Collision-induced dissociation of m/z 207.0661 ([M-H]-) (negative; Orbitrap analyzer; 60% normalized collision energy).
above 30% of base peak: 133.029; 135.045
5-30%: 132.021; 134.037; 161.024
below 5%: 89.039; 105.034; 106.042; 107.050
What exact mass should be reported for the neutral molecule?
208.0736
Fragment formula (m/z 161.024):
C9H5O3-
Which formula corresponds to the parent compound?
C11H12O4
npclassifier:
Shikimates and Phenylpropanoids / Phenylpropanoids (C6-C3) / Cinnamic acids and derivatives
Structure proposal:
CCOC(=O)C=Cc1ccc(O)c(O)c1
Chemical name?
Ethyl caffeate
